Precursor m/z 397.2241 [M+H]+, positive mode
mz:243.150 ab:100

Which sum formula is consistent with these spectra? C22H28N4O3. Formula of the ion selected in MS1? C22H29N4O3+. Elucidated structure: N#Cc1cccc(OCCCN2CCCCC2c2nnc(C3CCOCC3)o2)c1. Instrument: Bruker timsTOF Pro 2. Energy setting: 20 eV. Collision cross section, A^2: 203.1.
